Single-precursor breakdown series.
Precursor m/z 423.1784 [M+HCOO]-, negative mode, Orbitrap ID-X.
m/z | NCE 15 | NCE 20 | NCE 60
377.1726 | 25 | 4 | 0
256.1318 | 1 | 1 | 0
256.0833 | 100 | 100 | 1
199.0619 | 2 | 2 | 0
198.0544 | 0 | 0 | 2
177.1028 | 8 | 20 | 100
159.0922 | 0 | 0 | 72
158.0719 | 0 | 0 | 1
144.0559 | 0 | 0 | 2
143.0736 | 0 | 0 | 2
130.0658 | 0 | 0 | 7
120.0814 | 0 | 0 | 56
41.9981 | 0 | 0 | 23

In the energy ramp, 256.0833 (C12H10N5O2-) starts as the base peak and 177.1028 (C10H13N2O-) ends as it.
FRAGMENTS: 377.1726 C20H21N6O2-; 256.0833 C12H10N5O2-; 177.1028 C10H13N2O-; 159.0922 C10H11N2-; 120.0814 C8H10N-; 41.9981 CNO-
FORMULA: C20H22N6O2
SMILES: Cc1cccc(C)c1NC(=O)CNC(=O)NCc1ccnc(-n2ccnc2)c1
